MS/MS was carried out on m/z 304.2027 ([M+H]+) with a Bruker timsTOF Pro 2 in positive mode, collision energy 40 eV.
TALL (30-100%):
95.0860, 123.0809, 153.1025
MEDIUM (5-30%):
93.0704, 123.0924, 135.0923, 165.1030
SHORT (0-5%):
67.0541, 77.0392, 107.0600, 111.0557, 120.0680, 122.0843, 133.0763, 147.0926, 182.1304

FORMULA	C17H25N3O2
FRAGMENTS	165.1030 C9H13N2O+, 153.1025 C8H13N2O+, 135.0923 C8H11N2+, 123.0924 C7H11N2+, 123.0809 C8H11O+, 122.0843 C7H10N2+, 95.0860 C7H11+, 93.0704 C7H9+
SMILES	CC(C(=O)NCC1CCOC1c1nccn1C)=C1CCCC1
NAME	2-cyclopentylidene-N-{[(2R,3S)-2-(1-methyl-1H-imidazol-2-yl)oxolan-3-yl]methyl}propanamide
